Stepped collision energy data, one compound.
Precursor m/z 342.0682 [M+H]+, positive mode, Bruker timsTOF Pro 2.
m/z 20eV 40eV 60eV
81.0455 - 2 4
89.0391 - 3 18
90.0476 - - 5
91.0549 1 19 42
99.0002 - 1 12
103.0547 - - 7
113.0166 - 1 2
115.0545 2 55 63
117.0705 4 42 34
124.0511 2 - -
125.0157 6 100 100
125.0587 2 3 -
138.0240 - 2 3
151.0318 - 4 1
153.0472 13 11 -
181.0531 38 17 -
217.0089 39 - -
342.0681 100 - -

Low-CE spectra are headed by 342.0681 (C14H17ClN3O3S+); high-CE spectra are headed by 125.0157 (C7H6Cl+).
- Determine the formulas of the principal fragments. 217.0089 C9H10ClO2S+, 153.0472 C9H10Cl+, 125.0157 C7H6Cl+, 117.0705 C9H9+, 115.0545 C9H7+, 91.0549 C7H7+, 89.0391 C7H5+
- Elemental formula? C14H16ClN3O3S
- Enter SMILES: CCCc1ccc(Cl)c(S(=O)(=O)Nc2nnc(C3CC3)o2)c1
